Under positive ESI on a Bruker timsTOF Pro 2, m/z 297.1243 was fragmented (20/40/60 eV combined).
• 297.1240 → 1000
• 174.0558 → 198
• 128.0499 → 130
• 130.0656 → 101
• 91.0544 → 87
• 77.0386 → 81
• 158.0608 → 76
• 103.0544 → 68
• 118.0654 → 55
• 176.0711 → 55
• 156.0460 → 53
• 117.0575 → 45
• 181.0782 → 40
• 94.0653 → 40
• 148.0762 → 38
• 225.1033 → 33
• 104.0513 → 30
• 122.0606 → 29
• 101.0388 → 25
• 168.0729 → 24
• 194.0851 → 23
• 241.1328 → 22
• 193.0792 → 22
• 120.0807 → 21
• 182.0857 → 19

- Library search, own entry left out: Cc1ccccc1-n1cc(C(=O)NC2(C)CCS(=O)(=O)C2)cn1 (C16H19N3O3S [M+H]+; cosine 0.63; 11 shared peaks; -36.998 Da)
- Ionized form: [M+H-CH3OH]+
- Possible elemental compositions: C9H22FN6O4P (+2.5 ppm), C18H20N2O4 (+2.8 ppm), C10H24N4O6S (+4.8 ppm), C19H21FN2S (+7.0 ppm); 50 CHNOPSFCl formulas within 10 ppm
- Top-ranked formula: C18H20N2O4
- Ion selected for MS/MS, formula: C17H17N2O3+
- Write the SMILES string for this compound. CCc1cccc(C(=O)OC)c1NC(=O)c1noc2c1CCCC2
- Identified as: methyl 3-ethyl-2-(4,5,6,7-tetrahydro-1,2-benzoxazole-3-amido)benzoate
